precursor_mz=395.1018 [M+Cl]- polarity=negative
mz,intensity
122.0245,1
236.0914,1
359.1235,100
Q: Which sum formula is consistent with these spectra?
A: C18H20N2O6
Q: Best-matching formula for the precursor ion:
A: C18H20ClN2O6-
Q: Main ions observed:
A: 359.1235 C18H19N2O6-
Q: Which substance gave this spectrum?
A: nitrendipine
Q: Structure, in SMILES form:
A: CCOC(=O)C1=C(C)NC(C)=C(C(=O)OC)C1c1cccc([N+](=O)[O-])c1
Q: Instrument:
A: Orbitrap ID-X
Q: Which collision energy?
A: NCE 15
